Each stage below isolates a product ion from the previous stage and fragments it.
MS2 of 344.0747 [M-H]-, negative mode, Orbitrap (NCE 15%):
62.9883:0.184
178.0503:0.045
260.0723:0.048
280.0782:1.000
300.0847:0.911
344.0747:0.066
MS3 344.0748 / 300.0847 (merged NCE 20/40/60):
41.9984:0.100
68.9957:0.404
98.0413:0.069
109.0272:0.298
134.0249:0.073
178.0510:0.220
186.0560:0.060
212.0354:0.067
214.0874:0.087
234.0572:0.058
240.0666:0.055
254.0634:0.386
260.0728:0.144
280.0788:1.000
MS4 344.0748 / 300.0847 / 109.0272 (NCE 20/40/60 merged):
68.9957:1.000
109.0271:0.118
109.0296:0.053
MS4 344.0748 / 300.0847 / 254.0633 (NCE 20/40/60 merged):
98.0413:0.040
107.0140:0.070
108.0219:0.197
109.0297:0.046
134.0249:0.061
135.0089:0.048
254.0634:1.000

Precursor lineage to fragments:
C15H13F3NO5-, minus CO2 gives C14H13F3NO3-, minus C10H9NO3 gives C4H4F3-
C15H13F3NO5-, minus CO2 gives C14H13F3NO3-, minus C2H3F gives C12H10F2NO3-
1. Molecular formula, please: C15H14F3NO5
2. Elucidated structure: O=C(c1ccc2c(c1)OCCO2)N1CCC(C(=O)O)(C(F)(F)F)C1
3. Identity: 1-(2,3-dihydro-1,4-benzodioxine-6-carbonyl)-3-(trifluoromethyl)pyrrolidine-3-carboxylic acid
